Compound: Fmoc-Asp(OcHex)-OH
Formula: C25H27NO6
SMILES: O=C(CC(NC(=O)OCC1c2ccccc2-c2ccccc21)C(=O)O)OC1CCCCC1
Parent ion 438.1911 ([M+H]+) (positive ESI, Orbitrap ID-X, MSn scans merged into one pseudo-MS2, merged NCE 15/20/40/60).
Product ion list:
179.086 100 C14H11+
178.078 80 C14H10+
134.045 31 C4H8NO4+
74.024 28 C2H4NO2+
88.039 21 C3H6NO2+
152.062 11 C12H8+
178.035 9 C5H8NO6+
177.070 9 C14H9+
